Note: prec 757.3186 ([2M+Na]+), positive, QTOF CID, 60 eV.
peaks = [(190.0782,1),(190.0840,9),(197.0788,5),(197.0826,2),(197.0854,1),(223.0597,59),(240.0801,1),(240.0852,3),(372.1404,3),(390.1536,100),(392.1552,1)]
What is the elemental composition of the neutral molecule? C19H21N5O3
Assign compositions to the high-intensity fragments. 390.1536 C19H21N5NaO3+, 240.0852 C10H11N5NaO+, 190.0840 C9H13NNaO2+
Connectivity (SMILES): CC(CO)(NC(=O)Nc1ccn(Cc2ccccn2)n1)c1cccc(O)c1
